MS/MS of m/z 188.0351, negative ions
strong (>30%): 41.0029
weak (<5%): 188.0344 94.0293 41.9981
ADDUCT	[M-H]-
NEUTRAL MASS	189.0426
CANDIDATE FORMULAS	C8H9F2NS (0.0 ppm), C10H7NO3 (-1.1 ppm), C5H8ClN5O (+3.4 ppm)
FORMULA	C10H7NO3
SMILES	O=C(O)c1cc(-c2ccccc2)no1
INSTRUMENT	Orbitrap ID-X
COLLISION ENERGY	stepped or merged NCE 15/20/60
